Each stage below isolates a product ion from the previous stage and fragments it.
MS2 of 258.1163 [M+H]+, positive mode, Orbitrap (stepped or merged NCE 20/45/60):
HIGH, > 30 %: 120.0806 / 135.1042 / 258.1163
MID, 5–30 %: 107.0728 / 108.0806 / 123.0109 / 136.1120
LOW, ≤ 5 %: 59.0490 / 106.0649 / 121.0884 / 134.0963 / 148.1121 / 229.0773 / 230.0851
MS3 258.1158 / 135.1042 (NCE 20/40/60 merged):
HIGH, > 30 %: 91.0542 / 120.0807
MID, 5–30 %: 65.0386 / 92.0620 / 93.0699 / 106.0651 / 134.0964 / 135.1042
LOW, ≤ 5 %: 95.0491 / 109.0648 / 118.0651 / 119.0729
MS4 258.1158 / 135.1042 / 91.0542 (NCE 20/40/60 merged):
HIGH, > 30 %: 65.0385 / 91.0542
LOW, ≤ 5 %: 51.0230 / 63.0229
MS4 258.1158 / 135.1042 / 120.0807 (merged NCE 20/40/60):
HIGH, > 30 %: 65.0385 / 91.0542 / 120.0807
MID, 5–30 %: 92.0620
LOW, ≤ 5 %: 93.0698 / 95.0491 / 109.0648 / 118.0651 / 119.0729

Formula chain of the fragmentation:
C12H20NO3S+, minus C3H7O3S gives C9H13N+, minus C2H6N gives C7H7+
C12H20NO3S+, minus C3H7O3S gives C9H13N+, minus CH3 gives C8H10N+
1. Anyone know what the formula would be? C12H19NO3S
2. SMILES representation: CCN(CCCS(=O)(=O)O)c1cccc(C)c1
